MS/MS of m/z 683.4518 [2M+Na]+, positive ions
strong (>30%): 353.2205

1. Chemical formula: C20H30N2O2
2. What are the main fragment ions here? 353.2205 C20H30N2NaO2+
3. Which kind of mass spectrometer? Bruker timsTOF Pro 2
4. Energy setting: 20 eV
5. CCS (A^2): 264.7
